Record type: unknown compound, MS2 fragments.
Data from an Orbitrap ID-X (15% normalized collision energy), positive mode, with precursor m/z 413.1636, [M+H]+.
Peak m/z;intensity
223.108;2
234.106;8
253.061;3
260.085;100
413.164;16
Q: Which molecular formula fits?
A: C21H24N4O3S
Q: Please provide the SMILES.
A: COc1cccc(NC(=O)NCCn2nc(-c3ccsc3)cc2C2CC2)c1OC
